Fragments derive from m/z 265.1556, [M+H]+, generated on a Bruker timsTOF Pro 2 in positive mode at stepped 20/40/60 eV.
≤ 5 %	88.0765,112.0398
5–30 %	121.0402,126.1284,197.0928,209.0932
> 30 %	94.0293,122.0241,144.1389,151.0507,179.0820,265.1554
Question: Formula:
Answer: C14H20N2O3
Question: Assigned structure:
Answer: CC(C)C1CN(C(=O)c2ncccc2O)CCCO1
